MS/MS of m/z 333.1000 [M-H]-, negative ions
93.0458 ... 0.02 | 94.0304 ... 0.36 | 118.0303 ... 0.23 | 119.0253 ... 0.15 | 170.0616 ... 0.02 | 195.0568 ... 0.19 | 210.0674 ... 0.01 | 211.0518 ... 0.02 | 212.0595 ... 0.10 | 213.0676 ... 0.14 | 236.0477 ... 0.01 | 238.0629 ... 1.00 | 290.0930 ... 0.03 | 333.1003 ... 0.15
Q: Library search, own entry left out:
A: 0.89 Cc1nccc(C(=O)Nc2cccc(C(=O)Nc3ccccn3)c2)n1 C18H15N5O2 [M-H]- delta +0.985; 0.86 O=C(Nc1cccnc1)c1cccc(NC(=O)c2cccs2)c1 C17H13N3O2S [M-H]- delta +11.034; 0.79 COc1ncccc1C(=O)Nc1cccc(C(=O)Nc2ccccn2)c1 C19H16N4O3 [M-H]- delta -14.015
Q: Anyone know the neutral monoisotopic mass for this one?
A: 334.1066
Q: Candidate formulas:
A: C12H19ClF4N2O2 (+0.5 ppm), C13H17F3N4OS (-0.7 ppm), C18H14N4O3 (+2.1 ppm), C9H17F3N4O6 (-8.2 ppm), C9H21F2N4O3PS (+9.8 ppm); 79 CHNOPSFCl formulas within 10 ppm
Q: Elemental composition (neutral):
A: C18H14N4O3
Q: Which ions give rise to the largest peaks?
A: 238.0629 C13H8N3O2-; 118.0303 C7H4NO-; 94.0304 C5H4NO-
Q: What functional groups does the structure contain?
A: amide, benzene ring, pyridine
Q: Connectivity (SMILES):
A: c1cc(C(=O)Nc2cccnc2)ccc1NC(=O)c1cc[nH]c(=O)c1
Q: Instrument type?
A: Bruker timsTOF Pro 2
Q: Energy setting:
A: 40 eV
Q: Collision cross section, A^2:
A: 185.0
